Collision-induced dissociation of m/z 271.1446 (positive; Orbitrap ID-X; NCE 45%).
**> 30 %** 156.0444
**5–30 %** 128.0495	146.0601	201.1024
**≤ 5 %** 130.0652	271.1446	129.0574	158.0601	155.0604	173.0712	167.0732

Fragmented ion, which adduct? [M+H]+. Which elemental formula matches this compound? C16H18N2O2. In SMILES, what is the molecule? CCN(C(=O)c1ccc2cccnc2c1)C1CCOC1.
